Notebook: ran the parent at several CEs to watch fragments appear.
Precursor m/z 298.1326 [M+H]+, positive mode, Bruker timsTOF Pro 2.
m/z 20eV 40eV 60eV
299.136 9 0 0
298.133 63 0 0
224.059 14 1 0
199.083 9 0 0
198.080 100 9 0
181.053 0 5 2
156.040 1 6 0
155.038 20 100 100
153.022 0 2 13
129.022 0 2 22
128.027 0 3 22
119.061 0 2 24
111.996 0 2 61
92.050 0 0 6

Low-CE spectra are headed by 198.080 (C9H13ClN3+); high-CE spectra are headed by 155.038 (C7H8ClN2+).
FORMULA: C14H20ClN3O2
SMILES: CC(C)C(O)C(=O)N1CCN(c2ncccc2Cl)CC1
